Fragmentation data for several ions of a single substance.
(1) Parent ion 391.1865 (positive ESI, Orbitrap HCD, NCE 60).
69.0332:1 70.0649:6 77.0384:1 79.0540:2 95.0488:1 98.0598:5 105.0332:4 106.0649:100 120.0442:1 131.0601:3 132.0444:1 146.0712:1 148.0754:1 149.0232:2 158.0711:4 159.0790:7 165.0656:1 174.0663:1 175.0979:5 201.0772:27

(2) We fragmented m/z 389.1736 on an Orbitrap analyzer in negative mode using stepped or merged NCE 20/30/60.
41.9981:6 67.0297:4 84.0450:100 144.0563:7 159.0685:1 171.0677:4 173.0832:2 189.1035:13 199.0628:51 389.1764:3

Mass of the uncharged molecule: 390.1792 from 391.1865 as [M+H]+, 390.1809 from 389.1736 as [M-H]-.
Molecular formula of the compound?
C21H22N6O2
Major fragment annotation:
from the [M+H]+ precursor, 201.0772 C10H9N4O+, 159.0790 C9H9N3+, 106.0649 C7H8N+, 98.0598 C5H8NO+, 70.0649 C4H8N+
What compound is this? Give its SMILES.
O=C(NCc1ccc(-n2ccnc2)nc1)Nc1ccc(CN2CCCC2=O)cc1
